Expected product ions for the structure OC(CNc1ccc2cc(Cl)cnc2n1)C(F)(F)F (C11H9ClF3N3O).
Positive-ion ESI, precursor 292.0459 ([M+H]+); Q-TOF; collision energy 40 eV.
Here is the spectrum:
- Major (above 30% of base peak): 164.0140; 193.0404; 292.0465 [C11H10ClF3N3O+]
- Moderate (5-30%): 163.0063 [C8H4ClN2+]; 179.0247; 180.0328 [C8H7ClN3+]; 192.0327 [C9H7ClN3+]; 234.0232 [C11H6ClFN3+]
Collision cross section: 158.8
